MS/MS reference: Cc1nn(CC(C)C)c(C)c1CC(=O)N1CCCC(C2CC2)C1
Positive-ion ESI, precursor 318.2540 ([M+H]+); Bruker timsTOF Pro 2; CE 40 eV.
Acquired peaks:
109.077 / 100; 126.129 / 33; 137.071 / 17; 165.140 / 53; 193.134 / 5; 262.193 / 54; 318.255 / 25.
